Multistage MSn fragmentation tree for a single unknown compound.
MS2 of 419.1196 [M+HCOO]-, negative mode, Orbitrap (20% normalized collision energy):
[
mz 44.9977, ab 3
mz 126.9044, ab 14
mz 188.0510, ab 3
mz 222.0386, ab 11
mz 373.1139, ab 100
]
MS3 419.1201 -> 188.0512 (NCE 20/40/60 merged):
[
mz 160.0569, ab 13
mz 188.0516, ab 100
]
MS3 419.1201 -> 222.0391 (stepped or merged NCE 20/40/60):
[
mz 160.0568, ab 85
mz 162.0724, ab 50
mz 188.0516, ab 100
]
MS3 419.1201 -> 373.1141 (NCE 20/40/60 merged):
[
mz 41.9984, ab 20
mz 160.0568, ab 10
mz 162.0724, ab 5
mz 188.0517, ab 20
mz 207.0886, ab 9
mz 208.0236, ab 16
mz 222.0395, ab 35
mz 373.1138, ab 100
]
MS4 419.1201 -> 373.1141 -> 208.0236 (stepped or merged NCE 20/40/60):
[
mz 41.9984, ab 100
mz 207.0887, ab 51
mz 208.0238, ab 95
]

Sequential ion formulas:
C19H20FN4O4S- -(C8H11N3O3)-> C11H9FNOS-
C19H20FN4O4S- -(CH2O2)-> C18H18FN4O2S- -(C8H11N3O)-> C10H7FNOS-
What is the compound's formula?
C18H19FN4O2S
What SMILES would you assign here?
CCc1nn(C)cc1NC(=O)Cn1c(-c2ccc(F)cc2)c(C)sc1=O
